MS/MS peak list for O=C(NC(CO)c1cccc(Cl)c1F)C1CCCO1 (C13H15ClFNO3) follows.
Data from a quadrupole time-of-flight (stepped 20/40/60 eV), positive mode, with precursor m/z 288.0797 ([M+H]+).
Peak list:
71.0501 100 C4H7O+
116.0712 66 C5H10NO2+
173.0171 40 C8H7ClFO+
125.0159 38
109.0455 30 C7H6F+
190.0436 27 C8H10ClFNO+
155.0062 26 C8H5ClF+
120.0374 25 C8H5F+
172.0329 24 C8H8ClFN+
288.0808 19 C13H16ClFNO3+
270.0700 16 C13H14ClFNO2+
135.0000 15 C8H4Cl+
99.0236 13
153.0107 7 C8H6ClO+
137.0401 6 C8H6FO+
137.0640 6 C8H8FN+
89.0394 6
88.0767 6 C4H10NO+
119.0293 4 C8H4F+
117.0582 4
Collision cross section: 161.8
